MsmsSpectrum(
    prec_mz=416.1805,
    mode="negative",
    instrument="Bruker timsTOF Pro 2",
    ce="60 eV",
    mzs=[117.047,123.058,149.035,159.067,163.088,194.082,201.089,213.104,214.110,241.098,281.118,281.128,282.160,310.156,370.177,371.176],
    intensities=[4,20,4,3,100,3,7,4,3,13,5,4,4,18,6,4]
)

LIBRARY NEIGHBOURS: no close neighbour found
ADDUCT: [M+HCOO]-
NEUTRAL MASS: 371.1821
CANDIDATE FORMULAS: C18H24F3N3O2 (+0.6 ppm), C21H23F2N3O (+3.7 ppm), C24H22FN3 (+6.8 ppm), C14H29NO10 (+8.5 ppm), C16H26FN5O2S (+8.5 ppm); 57 CHNOPSFCl formulas within 10 ppm
FORMULA: C18H24F3N3O2
FRAGMENTS: 370.177 C18H23F3N3O2-; 310.156 C18H20N3O2-; 282.160 C17H20N3O-; 241.098 C14H13N2O2-; 213.104 C13H13N2O-; 163.088 C9H11N2O-
SMILES: O=C(NCc1ccnc(N2CCOCC2)c1)C1CCCC(C(F)(F)F)C1
